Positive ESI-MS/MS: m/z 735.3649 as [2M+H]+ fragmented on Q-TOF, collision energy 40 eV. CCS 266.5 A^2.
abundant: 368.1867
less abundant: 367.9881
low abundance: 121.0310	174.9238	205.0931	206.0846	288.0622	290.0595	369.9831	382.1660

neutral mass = 367.1784
formula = C22H25NO4
groups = amide, phenol, benzene ring
smiles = CC1CCN(C(=O)c2ccc(OC3CCOCC3)cc2)c2c(O)cccc21
